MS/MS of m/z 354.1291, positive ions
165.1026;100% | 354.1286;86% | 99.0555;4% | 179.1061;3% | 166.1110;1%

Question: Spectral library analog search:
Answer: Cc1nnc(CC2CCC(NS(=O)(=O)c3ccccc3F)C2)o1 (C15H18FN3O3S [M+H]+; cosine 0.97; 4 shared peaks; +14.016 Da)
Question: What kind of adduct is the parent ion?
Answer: [M+H]+
Question: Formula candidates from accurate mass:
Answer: C16H20FN3O3S (+2.5 ppm), C13H24ClF4NOS (+4.2 ppm), C14H20N5O4P (-9.8 ppm); 81 CHNOPSFCl formulas within 10 ppm
Question: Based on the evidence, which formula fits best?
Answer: C16H20FN3O3S
Question: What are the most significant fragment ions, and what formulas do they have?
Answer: 165.1026 C9H13N2O+; 99.0555 C4H7N2O+
Question: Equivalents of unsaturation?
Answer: 8
Question: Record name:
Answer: 5-fluoro-2-methyl-N-[(1S,3R)-3-[(5-methyl-1,3,4-oxadiazol-2-yl)methyl]cyclopentyl]benzene-1-sulfonamide
Question: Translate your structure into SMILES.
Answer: N(C1CCC(Cc2nnc(C)o2)C1)S(=O)(=O)c1cc(F)ccc1C
Question: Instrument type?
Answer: Bruker timsTOF Pro 2
Question: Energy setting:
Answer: 20 eV
Question: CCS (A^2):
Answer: 177.4
